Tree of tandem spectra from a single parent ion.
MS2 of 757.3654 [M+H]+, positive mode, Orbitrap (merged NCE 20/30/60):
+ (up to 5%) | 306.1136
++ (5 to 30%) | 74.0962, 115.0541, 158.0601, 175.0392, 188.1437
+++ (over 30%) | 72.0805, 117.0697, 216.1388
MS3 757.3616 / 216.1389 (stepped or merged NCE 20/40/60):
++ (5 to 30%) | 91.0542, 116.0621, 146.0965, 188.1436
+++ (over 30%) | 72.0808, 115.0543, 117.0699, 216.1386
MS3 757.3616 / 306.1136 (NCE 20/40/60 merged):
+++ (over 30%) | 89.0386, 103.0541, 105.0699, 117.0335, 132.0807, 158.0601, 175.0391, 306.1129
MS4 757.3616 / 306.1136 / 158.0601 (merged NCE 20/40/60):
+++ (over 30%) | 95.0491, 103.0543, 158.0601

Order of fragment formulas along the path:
C42H53N4O7S+, minus C28H35N3O6S gives C14H18NO+
{"formula": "C42H52N4O7S", "smiles": "COc1ccc2cc(S(=O)(=O)NC(CC(=O)NC(Cc3ccc(CN4C(C)CCCC4C)cc3)C(=O)N(C)C(C)C)c3ccc4c(c3)OCO4)ccc2c1"}
